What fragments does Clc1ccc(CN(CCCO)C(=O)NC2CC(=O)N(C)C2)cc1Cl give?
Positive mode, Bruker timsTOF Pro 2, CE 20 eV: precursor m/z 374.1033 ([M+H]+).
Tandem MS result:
strong (>30%): 98.061 115.087 158.977 234.045 260.025 277.051 374.104
medium (5-30%): 176.003
